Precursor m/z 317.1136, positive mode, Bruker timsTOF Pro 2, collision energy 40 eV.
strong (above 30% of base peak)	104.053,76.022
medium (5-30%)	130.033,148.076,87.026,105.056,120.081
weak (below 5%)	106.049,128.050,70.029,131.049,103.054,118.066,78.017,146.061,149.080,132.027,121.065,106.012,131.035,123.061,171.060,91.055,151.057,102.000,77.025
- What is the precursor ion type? [M+H]+
- Proposed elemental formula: C14H18F2N2O2S
- Predicted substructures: urea, thioether, benzene ring
- Structure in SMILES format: O=C(NCCc1ccccc1OC(F)F)N1CCSCC1
- What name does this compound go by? N-{2-[2-(difluoromethoxy)phenyl]ethyl}thiomorpholine-4-carboxamide
